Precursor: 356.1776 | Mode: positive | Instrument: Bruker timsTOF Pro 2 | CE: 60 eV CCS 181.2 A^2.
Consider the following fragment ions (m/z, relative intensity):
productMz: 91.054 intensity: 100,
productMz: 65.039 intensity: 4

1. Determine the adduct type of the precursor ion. [M+H]+
2. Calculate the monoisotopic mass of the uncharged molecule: 355.1696
3. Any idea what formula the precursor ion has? C20H23FN3O2+
4. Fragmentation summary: 91.054 C7H7+; 65.039 C5H5+
5. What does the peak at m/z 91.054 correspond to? C7H7+
6. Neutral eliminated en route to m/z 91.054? C13H16FN3O2
7. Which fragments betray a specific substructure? 91.054 = benzyl/tropylium
8. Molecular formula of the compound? C20H22FN3O2
9. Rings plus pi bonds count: 11
10. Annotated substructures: amide; tertiary amine; benzene ring; piperidine; aryl fluoride
11. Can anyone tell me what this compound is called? 1-benzyl-N-(5-carbamoyl-2-fluorophenyl)piperidine-3-carboxamide
12. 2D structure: c1(F)ccc(C(N)=O)cc1NC(=O)C1CCCN(Cc2ccccc2)C1
